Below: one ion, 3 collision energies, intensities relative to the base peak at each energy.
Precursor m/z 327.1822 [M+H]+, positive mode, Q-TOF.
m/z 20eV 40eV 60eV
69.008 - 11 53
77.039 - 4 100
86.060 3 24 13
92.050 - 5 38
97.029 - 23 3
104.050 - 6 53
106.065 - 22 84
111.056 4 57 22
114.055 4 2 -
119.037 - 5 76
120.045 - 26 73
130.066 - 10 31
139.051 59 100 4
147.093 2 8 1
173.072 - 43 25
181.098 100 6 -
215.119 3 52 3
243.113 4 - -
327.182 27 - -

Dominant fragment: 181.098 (C9H13N2O2+) at low energy, 77.039 (C6H5+) at high energy.
{"fragments": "215.119 C13H15N2O+; 181.098 C9H13N2O2+; 173.072 C10H9N2O+; 139.051 C6H7N2O2+; 130.066 C9H8N+; 120.045 C7H6NO+; 111.056 C5H7N2O+; 106.065 C7H8N+", "formula": "C18H22N4O2", "smiles": "CC(C)c1noc(CCCC(=O)N(CCC#N)c2ccccc2)n1"}
